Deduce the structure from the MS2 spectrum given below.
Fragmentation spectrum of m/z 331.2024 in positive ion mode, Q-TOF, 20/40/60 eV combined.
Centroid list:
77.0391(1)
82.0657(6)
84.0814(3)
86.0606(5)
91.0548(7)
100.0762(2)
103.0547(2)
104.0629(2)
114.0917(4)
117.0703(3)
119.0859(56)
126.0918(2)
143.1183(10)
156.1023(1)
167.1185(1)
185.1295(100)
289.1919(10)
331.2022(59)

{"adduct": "[M+H]+", "neutral_mass": "330.1943", "precursor_ion": "C19H27N2O3+", "fragments": "185.1295 C9H17N2O2+, 143.1183 C7H15N2O+, 119.0859 C9H11+", "diagnostic_ions": "91.0548 = benzyl/tropylium, 84.0814 = tetrahydropyridinium (piperidine type)", "formula": "C19H26N2O3", "rdbe": "8", "groups": "amide, benzene ring, piperidine, morpholine", "smiles": "c1ccc(C)c(CC(=O)N2CCC3OCCN(C(C)=O)C3C2)c1C"}
